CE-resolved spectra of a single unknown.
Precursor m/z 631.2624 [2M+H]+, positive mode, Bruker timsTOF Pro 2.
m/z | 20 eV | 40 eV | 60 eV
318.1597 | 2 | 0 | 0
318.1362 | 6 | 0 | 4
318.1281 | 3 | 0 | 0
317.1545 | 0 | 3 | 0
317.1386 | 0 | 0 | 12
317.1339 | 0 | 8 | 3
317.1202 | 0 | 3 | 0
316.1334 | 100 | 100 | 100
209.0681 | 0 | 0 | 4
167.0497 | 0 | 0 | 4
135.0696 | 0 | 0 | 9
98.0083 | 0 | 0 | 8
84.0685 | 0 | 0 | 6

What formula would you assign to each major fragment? 316.1334 C14H18N7S+. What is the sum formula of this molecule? C14H17N7S. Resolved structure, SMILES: Cc1nnc2ccc(N3CCN(Cc4cscn4)CC3)nn12.
